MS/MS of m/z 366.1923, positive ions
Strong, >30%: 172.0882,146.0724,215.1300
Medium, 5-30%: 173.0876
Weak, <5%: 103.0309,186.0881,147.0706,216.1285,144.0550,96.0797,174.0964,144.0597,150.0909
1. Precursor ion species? [M+H]+
2. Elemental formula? C20H23N5O2
3. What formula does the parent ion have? C20H24N5O2+
4. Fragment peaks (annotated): 215.1300 C12H15N4+, 172.0882 C10H10N3+, 146.0724 C8H8N3+, 103.0309 C6H3N2+
5. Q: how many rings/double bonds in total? 12
6. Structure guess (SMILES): COc1ccccc1NC(=O)C(C)N1CCN(c2cc(C#N)ccn2)CC1
7. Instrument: Bruker timsTOF Pro 2
8. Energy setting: 40 eV
9. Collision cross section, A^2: 200.2
